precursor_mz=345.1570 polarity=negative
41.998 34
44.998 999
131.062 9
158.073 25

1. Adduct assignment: [M+HCOO]-
2. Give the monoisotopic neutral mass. 300.1586
3. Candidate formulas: C16H20N4O2 (+0.6 ppm), C11H23F3N4S (-2.5 ppm), C13H21FN4O3 (-3.2 ppm); 13 CHNOPSFCl formulas within 5 ppm
4. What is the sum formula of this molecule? C16H20N4O2
5. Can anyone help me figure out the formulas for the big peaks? 41.998 CNO-
6. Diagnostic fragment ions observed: 41.998 = cyanate
7. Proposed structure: Cn1cc(-c2cncc(C(=O)NC3CCC(O)CC3)c2)cn1
8. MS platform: Orbitrap ID-X
9. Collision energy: 60% (normalized)
